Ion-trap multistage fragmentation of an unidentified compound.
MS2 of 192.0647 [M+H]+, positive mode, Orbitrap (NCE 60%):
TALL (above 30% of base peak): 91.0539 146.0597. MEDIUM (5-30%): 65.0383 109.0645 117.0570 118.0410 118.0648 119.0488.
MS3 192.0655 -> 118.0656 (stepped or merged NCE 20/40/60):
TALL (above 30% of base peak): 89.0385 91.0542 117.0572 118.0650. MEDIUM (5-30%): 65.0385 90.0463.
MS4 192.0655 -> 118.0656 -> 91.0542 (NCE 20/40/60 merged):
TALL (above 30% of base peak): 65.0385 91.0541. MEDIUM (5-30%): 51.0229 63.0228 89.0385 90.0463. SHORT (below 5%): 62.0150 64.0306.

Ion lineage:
C10H10NO3+ -(C2H2O3)-> C8H8N+ -(CHN)-> C7H7+
Empirical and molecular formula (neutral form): C10H9NO3
Suggested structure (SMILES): O=C(O)CN1Cc2ccccc2C1=O
